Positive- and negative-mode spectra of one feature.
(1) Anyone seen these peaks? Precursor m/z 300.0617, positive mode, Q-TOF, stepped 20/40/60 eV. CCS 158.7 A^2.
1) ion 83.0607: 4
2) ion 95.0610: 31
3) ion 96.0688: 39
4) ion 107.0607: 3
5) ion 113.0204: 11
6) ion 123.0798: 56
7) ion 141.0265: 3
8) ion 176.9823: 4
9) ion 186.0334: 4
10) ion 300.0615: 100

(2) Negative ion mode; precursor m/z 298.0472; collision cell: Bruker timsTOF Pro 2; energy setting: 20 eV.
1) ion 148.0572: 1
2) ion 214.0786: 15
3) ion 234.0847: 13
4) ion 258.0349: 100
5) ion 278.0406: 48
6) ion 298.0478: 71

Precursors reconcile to 299.0544 from 300.0617 as [M+H]+; 299.0545 from 298.0472 as [M-H]-.
{"formula": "C12H11F2N3O2S", "fragments": "from the [M-H]- precursor, 278.0406 C12H9FN3O2S-; 258.0349 C12H8N3O2S-", "smiles": "S(=O)(=O)(Nc1nc(C)cc(C)n1)c1cccc(F)c1F"}
